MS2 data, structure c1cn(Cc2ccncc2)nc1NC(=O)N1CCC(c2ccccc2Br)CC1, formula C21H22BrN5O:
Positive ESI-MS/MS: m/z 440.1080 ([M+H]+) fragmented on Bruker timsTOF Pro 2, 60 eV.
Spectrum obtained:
# large, >30%
92.0503 / 129.0703 / 168.9653 / 240.0389
# medium, 5-30%
116.0627 / 122.0353 / 144.0940 / 201.0776
CCS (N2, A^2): 207.3
